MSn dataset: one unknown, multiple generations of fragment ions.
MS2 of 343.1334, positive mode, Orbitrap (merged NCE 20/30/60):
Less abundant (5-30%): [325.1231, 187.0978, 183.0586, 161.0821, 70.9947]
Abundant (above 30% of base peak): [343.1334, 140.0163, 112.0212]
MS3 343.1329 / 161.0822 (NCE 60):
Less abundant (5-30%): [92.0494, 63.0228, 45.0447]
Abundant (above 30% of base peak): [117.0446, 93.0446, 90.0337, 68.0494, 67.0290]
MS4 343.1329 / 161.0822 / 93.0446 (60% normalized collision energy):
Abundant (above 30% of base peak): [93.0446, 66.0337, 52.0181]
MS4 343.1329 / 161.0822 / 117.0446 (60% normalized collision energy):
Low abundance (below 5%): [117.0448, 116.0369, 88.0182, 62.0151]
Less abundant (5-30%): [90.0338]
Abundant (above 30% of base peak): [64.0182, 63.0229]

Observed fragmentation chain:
C16H19N6OS+, minus C8H10N2OS gives C8H9N4+, minus C3H4N2 gives C5H5N2+
C16H19N6OS+, minus C8H10N2OS gives C8H9N4+, minus CH4N2 gives C7H5N2+
Q: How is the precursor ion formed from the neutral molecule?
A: [M+H]+
Q: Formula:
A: C16H18N6OS
Q: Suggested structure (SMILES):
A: Cc1nc(C)c(C(=O)NCCNc2cc(-n3cccc3)ncn2)s1
